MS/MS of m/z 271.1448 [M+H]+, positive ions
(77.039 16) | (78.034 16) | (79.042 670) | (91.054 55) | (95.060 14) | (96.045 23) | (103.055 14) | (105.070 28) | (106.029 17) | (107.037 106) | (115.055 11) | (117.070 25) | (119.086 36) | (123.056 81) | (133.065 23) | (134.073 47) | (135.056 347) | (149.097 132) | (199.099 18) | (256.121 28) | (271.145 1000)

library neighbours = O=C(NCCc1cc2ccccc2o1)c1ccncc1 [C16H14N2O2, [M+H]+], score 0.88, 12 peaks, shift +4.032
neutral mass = 270.1368
formula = C16H18N2O2
fragments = 149.097 C10H13O+, 135.056 C7H7N2O+, 134.073 C9H10O+, 123.056 C6H7N2O+, 119.086 C9H11+, 107.037 C6H5NO+, 91.054 C7H7+, 79.042 C5H5N+
diagnostic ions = 91.054 = benzyl/tropylium
smiles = COc1ccc(C)cc1CCNC(=O)c1ccncc1
instrument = Bruker timsTOF Pro 2
collision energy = stepped 20/40/60 eV
ccs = 170.0
